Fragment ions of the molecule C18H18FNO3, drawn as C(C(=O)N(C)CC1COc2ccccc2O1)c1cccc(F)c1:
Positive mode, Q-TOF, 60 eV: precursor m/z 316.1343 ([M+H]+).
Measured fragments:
mz,intensity,formula
70.065,3,C4H8N+
77.038,9,C6H5+
83.029,16,
91.054,6,C7H7+
95.049,3,C6H7O+
103.054,4,C8H7+
109.045,100,C7H6F+
121.029,5,C7H5O2+
